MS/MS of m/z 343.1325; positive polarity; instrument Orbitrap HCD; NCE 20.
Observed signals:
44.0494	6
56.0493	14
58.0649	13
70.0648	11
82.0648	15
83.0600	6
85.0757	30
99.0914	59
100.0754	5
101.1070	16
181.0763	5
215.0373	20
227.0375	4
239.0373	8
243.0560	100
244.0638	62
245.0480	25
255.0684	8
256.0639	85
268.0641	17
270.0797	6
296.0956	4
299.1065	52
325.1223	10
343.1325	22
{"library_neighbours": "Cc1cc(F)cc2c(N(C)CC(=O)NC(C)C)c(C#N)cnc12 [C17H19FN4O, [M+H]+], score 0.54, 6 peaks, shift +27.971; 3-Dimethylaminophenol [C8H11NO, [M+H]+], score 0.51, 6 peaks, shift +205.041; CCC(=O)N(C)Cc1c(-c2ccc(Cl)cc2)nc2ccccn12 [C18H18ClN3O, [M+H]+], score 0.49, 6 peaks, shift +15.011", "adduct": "[M+H]+", "candidate_formulas": "C13H16F2N6O3 (+0.1 ppm), C23H18O3 (-1.1 ppm), C14H20FN4O3P (-1.4 ppm), C18H19ClN4O (+1.4 ppm), C10H20ClF5N4O (+1.9 ppm); 39 CHNOPSFCl formulas within 5 ppm", "formula": "C18H19ClN4O", "fragments": "299.1065 C16H16ClN4+, 256.0639 C14H11ClN3+, 244.0638 C13H11ClN3+, 99.0914 C5H11N2+, 85.0757 C4H9N2+", "groups": "aniline nitrogen, benzene ring, piperazine, aryl chloride", "smiles": "c12ccccc1C(N1CC[N+](C)([O-])CC1)=Nc1cc(Cl)ccc1N2", "name": "Clozapine N-oxide"}
